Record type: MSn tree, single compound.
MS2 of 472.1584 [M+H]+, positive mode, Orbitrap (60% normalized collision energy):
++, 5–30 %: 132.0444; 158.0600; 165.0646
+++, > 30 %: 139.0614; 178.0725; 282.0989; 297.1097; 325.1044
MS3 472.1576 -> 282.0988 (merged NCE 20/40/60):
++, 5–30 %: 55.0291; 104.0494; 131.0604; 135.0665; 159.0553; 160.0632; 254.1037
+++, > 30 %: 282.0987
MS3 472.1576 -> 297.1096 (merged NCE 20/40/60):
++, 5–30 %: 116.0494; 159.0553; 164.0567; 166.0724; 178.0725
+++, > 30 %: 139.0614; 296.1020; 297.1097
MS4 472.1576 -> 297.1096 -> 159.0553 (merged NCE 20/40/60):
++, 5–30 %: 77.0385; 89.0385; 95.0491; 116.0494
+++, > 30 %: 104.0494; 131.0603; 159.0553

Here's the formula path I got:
C20H22N7O7+ -(C6H10N2O5)-> C14H12N5O2+
C20H22N7O7+ -(C6H9NO5)-> C14H13N6O2+ -(C5H6N4O)-> C9H7N2O+
1. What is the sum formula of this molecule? C20H21N7O7
2. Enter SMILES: C(=O)(O)CCC(NC(=O)c1ccc(N2CC3CNc4[nH]c(N)nc(=O)c4N3C2=O)cc1)C(=O)O
